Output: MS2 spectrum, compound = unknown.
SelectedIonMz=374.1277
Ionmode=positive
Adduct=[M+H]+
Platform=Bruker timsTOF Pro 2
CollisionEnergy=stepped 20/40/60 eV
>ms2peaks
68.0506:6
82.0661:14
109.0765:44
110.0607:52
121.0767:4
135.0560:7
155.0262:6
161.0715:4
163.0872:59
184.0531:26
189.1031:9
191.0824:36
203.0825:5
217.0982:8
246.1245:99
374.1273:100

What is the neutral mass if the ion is [M+H]+? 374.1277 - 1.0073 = 373.1204 Da.
Elemental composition C19H20ClN3O3 (+3.0 ppm, RDBE 11), picked from 103 formulas within 10 ppm.
Explaining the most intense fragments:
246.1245 C13H16N3O2+, loss of C6H5ClO
184.0531 C9H11ClNO+, loss of C10H10N2O2
163.0872 C9H11N2O+, loss of C10H10ClNO2
110.0607 C6H8NO+, loss of C13H13ClN2O2
109.0765 C6H9N2+, loss of C13H12ClNO3
Candidate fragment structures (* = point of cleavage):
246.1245 *CCN1CC(C(=O)N(C)c2cccnc2)CC1=O
184.0531 *CN(*)CCOc1ccccc1Cl
110.0607 *CCN1CC(*)CC1=O
109.0765 *N(C)c1cccnc1
The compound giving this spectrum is 1-[2-(2-chlorophenoxy)ethyl]-N-methyl-5-oxo-N-(pyridin-3-yl)pyrrolidine-3-carboxamide, C19H20ClN3O3, SMILES CN(C(=O)C1CC(=O)N(CCOc2ccccc2Cl)C1)c1cccnc1.
